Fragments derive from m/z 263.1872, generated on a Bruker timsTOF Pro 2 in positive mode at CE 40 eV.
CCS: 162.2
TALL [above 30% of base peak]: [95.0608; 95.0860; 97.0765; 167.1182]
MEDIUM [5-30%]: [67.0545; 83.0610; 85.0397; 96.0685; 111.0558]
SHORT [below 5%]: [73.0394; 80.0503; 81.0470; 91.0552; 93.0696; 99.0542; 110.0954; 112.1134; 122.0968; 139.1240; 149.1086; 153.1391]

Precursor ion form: [M+H-H2O]+. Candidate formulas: C14H24N4O2 (+2.0 ppm), C11H25FN4O3 (-2.1 ppm), C13H29ClN2O2 (-4.5 ppm), C9H25ClN8 (+5.1 ppm), C13H28O6 (+6.8 ppm); 6 CHNOPSFCl formulas within 10 ppm. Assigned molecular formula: C14H24N4O2. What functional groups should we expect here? amide, primary amine, imidazole. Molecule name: N-(2-amino-1-cyclopentylethyl)-2-[(1-methyl-1H-imidazol-2-yl)methoxy]acetamide. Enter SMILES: C(N)C(NC(=O)COCc1nccn1C)C1CCCC1.
